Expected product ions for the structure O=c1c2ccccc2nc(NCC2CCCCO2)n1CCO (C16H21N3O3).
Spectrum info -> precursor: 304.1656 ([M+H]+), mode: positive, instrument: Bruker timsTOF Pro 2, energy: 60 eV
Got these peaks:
+++, above 30% of base peak: m/z 146.0242, 90.0340
++, 5-30%: m/z 145.0399 [C8H5N2O+]
+, below 5%: m/z 189.0661 [C10H9N2O2+], 118.0293, 117.0452 [C7H5N2+]
